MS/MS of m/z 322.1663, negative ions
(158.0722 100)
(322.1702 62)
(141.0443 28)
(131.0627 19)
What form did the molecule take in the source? [M-H]-. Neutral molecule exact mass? 323.1746. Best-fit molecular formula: C18H21N5O. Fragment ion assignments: 158.0722 C9H8N3-; 131.0627 C8H7N2-. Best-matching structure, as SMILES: Cc1cccc2c(NC3CCCOC3c3nccn3C)ncnc12. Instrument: Bruker timsTOF Pro 2. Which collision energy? stepped 20/40/60 eV. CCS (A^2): 180.7.
